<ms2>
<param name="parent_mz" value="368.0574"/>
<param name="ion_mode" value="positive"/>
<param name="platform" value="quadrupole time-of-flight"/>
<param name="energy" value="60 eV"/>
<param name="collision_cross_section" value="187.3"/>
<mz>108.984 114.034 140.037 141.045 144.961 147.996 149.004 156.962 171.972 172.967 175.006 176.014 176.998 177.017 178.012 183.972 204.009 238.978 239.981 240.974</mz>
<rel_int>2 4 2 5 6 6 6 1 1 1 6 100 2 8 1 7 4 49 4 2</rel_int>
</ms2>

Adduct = [M+H]+
Neutral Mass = 367.0490
Precursor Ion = C16H16Cl2N3O3+
Fragments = 238.978 C10H5Cl2N2O+; 175.006 C9H4ClN2+; 144.961 C6H3Cl2+; 141.045 C9H5N2+
Formula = C16H15Cl2N3O3
Rdbe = 10
Groups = carboxylic acid; amide; benzene ring; pyrrolidine; pyrazole; aryl chloride
Smiles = CC1(C(=O)O)CCN(C(=O)c2ccn(-c3ccc(Cl)c(Cl)c3)n2)C1
Name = 1-[1-(3,4-dichlorophenyl)-1H-pyrazole-3-carbonyl]-3-methylpyrrolidine-3-carboxylic acid
